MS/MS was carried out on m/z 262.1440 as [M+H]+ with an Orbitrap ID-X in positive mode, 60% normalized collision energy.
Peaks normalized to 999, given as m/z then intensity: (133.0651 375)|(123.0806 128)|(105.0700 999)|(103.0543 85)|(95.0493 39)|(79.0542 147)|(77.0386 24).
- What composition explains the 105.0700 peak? C8H9+
- Mass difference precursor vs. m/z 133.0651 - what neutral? C6H11NO2
- Which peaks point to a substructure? 77.0386 = phenyl
- Formula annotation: C15H19NO3
- Moieties: carboxylic acid; amide; benzene ring; piperidine
- Structural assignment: Cc1cccc(C)c1C(=O)N1CCCC(C(=O)O)C1
